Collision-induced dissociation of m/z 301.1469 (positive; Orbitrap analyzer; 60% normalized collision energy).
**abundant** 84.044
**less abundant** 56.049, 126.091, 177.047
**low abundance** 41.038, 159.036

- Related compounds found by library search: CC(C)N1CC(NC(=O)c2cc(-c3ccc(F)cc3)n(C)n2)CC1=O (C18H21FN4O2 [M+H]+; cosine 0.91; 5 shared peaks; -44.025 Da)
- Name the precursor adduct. [M+H]+
- Formula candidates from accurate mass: C13H18F2N4O2 (-0.5 ppm), C16H17FN4O (+3.3 ppm), C12H22F2O6 (+3.9 ppm), C10H19F3N4O3 (-4.3 ppm), C16H25FS2 (+4.8 ppm); 16 CHNOPSFCl formulas within 5 ppm
- Predicted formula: C13H18F2N4O2
- For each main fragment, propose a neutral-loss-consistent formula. 159.036 C6H5F2N2O+, 126.091 C7H12NO+, 84.044 C4H6NO+, 56.049 C3H6N+, 41.038 C3H5+
- Proposed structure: CC(C)N1CC(NC(=O)c2cc(C(F)F)n(C)n2)CC1=O
- State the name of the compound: 5-(difluoromethyl)-1-methyl-N-[5-oxo-1-(propan-2-yl)pyrrolidin-3-yl]-1H-pyrazole-3-carboxamide
